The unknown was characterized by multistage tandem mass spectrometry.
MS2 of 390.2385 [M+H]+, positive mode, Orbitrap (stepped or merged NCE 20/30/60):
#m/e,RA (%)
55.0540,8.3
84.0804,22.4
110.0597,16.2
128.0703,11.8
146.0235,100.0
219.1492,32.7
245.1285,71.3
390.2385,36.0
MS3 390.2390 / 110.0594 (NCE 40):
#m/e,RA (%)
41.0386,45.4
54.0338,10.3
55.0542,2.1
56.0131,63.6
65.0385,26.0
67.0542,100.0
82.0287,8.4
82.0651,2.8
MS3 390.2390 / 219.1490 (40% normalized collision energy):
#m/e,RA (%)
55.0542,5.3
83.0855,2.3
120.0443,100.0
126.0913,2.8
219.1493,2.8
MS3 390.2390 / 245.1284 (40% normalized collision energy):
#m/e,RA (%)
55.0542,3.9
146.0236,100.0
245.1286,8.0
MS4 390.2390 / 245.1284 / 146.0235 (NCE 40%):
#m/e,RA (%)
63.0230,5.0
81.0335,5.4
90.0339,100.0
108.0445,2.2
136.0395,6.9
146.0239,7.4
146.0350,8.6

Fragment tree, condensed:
C21H32N3O4+, minus C15H24N2O3 gives C6H8NO+
C21H32N3O4+, minus C8H13NO3 gives C13H19N2O+
C21H32N3O4+, minus C7H15NO2 gives C14H17N2O2+, minus C6H13N gives C8H4NO2+
{"formula": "C21H31N3O4", "smiles": "N1(C(=O)c2ccc(NC(=O)N3CCC(OCCO)CC3)cc2)CCCCCC1"}
